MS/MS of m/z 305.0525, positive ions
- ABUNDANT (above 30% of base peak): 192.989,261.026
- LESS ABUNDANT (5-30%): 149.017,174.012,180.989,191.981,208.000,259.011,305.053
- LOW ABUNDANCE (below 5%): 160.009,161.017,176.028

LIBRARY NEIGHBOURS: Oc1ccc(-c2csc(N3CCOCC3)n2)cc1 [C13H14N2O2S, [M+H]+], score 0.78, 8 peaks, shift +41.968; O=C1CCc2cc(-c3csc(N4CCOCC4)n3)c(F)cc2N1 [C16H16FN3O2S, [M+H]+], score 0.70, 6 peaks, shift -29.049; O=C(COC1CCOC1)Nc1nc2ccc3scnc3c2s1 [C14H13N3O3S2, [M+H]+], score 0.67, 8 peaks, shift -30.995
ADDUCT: [M+H]+
NEUTRAL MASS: 304.0453
FORMULA: C13H12N4OS2
GROUPS: benzene ring; morpholine; thiazole
SMILES: c1cc2nsnc2cc1-c1csc(N2CCOCC2)n1
INSTRUMENT: Orbitrap ID-X
COLLISION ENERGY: 60% (normalized)
